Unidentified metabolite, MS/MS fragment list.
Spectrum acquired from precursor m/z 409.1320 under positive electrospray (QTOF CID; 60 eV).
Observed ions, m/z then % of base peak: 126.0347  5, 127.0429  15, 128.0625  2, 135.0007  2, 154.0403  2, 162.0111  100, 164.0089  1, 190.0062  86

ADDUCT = [M+H]+
FORMULA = C23H21ClN2O3
SMILES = COC(=O)C1(c2ccccc2)CCN(C(=O)c2cc(Cl)cc3cccnc23)CC1
